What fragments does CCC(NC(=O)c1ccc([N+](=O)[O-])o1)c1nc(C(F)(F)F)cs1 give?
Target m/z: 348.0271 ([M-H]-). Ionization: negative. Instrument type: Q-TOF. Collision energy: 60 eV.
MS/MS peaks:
strong (>30%): 81.9761 124.9681
medium (5-30%): 65.0038
weak (<5%): 131.9728 151.9766
